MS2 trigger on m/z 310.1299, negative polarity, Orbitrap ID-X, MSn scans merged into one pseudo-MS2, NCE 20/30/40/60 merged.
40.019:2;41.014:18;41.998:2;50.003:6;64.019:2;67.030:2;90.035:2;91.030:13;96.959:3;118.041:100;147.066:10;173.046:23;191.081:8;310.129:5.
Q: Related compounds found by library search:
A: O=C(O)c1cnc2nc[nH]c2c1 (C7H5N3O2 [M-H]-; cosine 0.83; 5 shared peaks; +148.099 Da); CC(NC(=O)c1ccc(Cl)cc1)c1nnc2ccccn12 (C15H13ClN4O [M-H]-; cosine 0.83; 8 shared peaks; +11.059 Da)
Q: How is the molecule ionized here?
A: [M-H]-
Q: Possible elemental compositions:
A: C11H18ClN9 (-0.6 ppm), C13H23F2NO3S (+1.6 ppm), C16H17N5O2 (-3.4 ppm), C10H22ClN5O4 (+3.7 ppm), C14H16F3N5 (+4.5 ppm); 14 CHNOPSFCl formulas within 5 ppm
Q: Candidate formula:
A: C16H17N5O2
Q: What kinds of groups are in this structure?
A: methoxy; urea; benzene ring; pyridine
Q: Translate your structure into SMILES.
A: COc1ccc(CNC(=O)NCc2nnc3ccccn23)cc1
